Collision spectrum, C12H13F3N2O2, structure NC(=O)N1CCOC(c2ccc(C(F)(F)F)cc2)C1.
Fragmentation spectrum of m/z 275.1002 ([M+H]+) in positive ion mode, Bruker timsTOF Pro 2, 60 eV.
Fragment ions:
peak_mz, int
166.047, 42
159.043, 48
151.036, 100
133.045, 85
130.065, 50
118.065, 49
117.058, 31
109.045, 56
